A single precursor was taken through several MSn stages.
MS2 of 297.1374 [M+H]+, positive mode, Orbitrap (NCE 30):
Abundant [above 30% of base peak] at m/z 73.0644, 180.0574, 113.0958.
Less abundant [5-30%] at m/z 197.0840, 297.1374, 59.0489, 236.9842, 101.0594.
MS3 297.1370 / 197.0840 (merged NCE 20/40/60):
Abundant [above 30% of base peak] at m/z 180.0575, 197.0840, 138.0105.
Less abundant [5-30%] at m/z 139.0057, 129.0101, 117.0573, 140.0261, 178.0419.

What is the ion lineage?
C15H22ClN2O2+, minus C5H8O2 gives C10H14ClN2+
{"formula": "C15H21ClN2O2", "smiles": "C(OC)C(C)C(=O)NC1CCN(c2ccc(Cl)cc2)C1"}
